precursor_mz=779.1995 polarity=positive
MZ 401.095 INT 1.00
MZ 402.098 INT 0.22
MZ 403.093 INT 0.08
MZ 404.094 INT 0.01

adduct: [2M+Na]+
formula: C18H19FN2O4S
instrument: Bruker timsTOF Pro 2
collision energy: 20 eV
ccs: 266.6
